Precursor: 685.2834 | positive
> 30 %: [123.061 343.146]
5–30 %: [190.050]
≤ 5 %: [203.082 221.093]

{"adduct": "[2M+H]+", "neutral_mass": "342.1380", "formula": "C19H19FN2O3", "rdbe": "11", "smiles": "Cc1cc(F)ccc1CN(C)C(=O)c1ccc2c(c1)C(=O)NCCO2", "instrument": "Bruker timsTOF Pro 2", "collision_energy": "20/40/60 eV combined", "ccs": "247.6"}
